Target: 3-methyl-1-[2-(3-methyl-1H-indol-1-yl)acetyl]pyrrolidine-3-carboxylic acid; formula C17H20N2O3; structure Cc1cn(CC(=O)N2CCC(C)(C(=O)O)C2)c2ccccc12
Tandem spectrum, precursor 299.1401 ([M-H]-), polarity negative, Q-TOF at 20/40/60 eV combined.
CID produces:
- strong [over 30%]: 128.072 [C6H10NO2-] 255.151 [C16H19N2O-] 299.141 [C17H19N2O3-]
- medium [5 to 30%]: 130.066 [C9H8N-]
- weak [up to 5%]: 187.088 [C11H11N2O-] 269.129 [C16H17N2O2-]
